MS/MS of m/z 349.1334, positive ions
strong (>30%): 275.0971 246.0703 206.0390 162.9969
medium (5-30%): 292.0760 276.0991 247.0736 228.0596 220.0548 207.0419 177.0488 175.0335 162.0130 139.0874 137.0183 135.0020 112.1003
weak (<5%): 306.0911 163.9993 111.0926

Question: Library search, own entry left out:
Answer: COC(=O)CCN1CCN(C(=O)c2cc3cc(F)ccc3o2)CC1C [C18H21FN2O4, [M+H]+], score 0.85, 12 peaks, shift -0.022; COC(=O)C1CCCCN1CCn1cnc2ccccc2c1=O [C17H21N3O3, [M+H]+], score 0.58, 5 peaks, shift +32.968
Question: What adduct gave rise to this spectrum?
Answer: [M+H]+
Question: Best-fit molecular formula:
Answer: C16H20N4O3S
Question: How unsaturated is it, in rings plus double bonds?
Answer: 9
Question: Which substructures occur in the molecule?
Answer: ester, amide, methoxy, tertiary amine, pyridine, piperazine, thiazole
Question: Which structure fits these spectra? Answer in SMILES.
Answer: COC(=O)CCN1CCN(C(=O)c2nc3cccnc3s2)CC1C
Question: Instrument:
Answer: Bruker timsTOF Pro 2
Question: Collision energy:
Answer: 40 eV
Question: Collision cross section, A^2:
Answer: 184.9
